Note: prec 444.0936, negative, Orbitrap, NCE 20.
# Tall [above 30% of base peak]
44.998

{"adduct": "[M+HCOO]-", "neutral_mass": "399.0961", "precursor_ion": "C19H18ClF3N3O4-", "formula": "C18H17ClF3N3O2", "rdbe": "10", "groups": "amide, pyridine, piperidine, trifluoromethyl, aryl chloride", "smiles": "O=C(c1ccc(C(F)(F)F)nc1)N1CCC(COc2ccncc2Cl)CC1"}
